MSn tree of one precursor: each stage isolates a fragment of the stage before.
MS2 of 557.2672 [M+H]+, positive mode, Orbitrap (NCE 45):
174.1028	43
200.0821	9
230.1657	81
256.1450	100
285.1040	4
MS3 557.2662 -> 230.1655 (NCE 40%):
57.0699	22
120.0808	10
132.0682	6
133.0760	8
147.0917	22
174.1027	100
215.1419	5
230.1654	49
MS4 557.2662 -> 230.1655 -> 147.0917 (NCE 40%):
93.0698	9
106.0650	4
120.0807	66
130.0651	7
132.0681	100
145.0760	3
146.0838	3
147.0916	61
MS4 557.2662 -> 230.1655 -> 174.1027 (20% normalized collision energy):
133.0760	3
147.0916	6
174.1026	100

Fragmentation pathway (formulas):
C31H34FN6O3+ -(C17H14FN3O3)-> C14H20N3+ -(C5H9N)-> C9H11N2+
C31H34FN6O3+ -(C17H14FN3O3)-> C14H20N3+ -(C4H8)-> C10H12N3+
Candidate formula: C31H33FN6O3. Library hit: Pexmetinib. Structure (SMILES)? Cc1ccc(-n2nc(C(C)(C)C)cc2NC(=O)NCc2cc(F)ccc2Oc2ccc3c(cnn3CCO)c2)cc1.
